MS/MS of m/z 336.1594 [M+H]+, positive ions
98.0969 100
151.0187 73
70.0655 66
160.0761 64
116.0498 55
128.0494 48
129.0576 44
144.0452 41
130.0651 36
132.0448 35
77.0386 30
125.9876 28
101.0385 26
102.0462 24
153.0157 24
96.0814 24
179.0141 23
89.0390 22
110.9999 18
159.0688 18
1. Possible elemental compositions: C16H22ClN5O (+2.5 ppm), C16H21F4NO2 (+3.8 ppm), C13H22FN3O6 (+8.5 ppm); 43 CHNOPSFCl formulas within 10 ppm
2. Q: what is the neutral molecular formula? C16H22ClN5O
3. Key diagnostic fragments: 77.0386 = phenyl
4. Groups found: methoxy; secondary amine; tertiary amine; benzene ring; piperidine; aryl chloride
5. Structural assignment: c1(OC)ccc(Cl)c(-n2cc(CNC3CCN(C)CC3)nn2)c1
6. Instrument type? Bruker timsTOF Pro 2
7. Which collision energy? 60 eV
8. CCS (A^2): 179.2
